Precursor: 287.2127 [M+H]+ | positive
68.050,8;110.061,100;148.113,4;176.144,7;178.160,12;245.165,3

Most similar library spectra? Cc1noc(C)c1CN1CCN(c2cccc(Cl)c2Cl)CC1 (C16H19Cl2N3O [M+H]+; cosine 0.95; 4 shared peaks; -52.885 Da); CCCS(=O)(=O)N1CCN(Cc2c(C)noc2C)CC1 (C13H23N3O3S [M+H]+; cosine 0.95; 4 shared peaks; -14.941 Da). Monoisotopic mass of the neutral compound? 286.2045. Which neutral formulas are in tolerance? C18H26N2O (+3.2 ppm), C8H24F2N8O (+4.6 ppm), C15H30N2OS (-8.6 ppm); 8 CHNOPSFCl formulas within 10 ppm. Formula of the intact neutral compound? C18H26N2O. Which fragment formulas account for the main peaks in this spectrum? 178.160 C12H20N+, 110.061 C6H8NO+, 68.050 C4H6N+. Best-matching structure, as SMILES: Cc1noc(C)c1CNc1ccc(C(C)C)cc1C(C)C. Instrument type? Bruker timsTOF Pro 2. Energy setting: 20 eV. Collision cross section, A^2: 175.3.
